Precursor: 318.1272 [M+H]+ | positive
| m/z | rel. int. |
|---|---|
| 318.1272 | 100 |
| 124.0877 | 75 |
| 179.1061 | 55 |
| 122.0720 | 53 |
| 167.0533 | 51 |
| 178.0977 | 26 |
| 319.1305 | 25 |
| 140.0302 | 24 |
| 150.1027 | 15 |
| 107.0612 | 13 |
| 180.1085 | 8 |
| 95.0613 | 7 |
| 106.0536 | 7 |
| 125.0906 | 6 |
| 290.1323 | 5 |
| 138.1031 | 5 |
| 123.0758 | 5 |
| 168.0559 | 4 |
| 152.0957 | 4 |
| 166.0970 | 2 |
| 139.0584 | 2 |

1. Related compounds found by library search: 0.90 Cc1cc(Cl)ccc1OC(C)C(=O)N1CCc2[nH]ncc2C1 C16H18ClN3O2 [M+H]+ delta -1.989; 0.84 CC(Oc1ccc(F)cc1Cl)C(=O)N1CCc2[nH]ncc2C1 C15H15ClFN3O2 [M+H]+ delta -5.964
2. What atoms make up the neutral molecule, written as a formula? C16H19N3O2S
3. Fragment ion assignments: 178.0977 C9H12N3O+; 167.0533 C9H11OS+; 150.1027 C8H12N3+; 124.0877 C6H10N3+; 122.0720 C6H8N3+; 107.0612 C6H7N2+; 106.0536 C6H6N2+; 95.0613 C5H7N2+
4. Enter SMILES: c1cc(SC)ccc1OC(C)C(=O)N1CCc2[nH]ncc2C1
5. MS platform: Bruker timsTOF Pro 2
6. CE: 20 eV
7. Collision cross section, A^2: 168.4
